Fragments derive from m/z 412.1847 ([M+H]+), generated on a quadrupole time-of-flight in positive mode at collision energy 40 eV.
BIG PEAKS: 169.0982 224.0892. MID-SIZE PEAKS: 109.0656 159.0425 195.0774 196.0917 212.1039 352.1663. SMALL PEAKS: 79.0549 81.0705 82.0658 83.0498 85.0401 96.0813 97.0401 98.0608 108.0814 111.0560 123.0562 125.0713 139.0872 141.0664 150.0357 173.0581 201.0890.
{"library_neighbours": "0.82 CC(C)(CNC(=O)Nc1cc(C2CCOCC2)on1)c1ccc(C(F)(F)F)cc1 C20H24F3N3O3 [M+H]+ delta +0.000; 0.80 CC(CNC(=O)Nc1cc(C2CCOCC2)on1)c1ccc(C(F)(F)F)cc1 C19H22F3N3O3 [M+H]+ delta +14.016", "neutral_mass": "411.1770", "candidate_formulas": "C20H24F3N3O3 (+1.1 ppm), C19H30N3O3PS (+7.0 ppm), C11H28ClF2N7O5 (-8.3 ppm); 113 CHNOPSFCl formulas within 10 ppm", "formula": "C20H24F3N3O3", "fragments": "352.1663 C20H22N3O3+; 212.1039 C9H14N3O3+; 196.0917 C11H12F2N+; 195.0774 C9H11N2O3+; 83.0498 C5H7O+", "rdbe": "9", "smiles": "O=C(NCC(C)(C)c1cccc(C(F)(F)F)c1)Nc1cc(C2CCOCC2)on1", "name": "1-{2-methyl-2-[3-(trifluoromethyl)phenyl]propyl}-3-[5-(oxan-4-yl)-1,2-oxazol-3-yl]urea"}
